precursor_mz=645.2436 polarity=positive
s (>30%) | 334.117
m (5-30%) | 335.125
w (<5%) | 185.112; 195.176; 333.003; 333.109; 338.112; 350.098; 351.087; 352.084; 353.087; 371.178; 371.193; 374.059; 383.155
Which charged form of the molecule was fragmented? [2M+Na]+. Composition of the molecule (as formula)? C17H17N3O3. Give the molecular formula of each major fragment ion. 334.117 C17H17N3NaO3+. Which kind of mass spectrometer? Bruker timsTOF Pro 2. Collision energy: 20 eV. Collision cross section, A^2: 245.0.
